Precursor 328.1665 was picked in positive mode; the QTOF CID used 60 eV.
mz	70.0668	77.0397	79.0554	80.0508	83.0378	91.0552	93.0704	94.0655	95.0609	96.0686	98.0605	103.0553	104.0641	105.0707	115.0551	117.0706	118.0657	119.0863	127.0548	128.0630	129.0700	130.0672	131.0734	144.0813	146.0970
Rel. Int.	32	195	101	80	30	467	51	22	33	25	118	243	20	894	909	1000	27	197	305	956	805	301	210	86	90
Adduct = [M+H]+
Formula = C18H21N3O3
Smiles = Cc1noc(C2CC2)c1NC(=O)NCC1Cc2ccccc2CO1
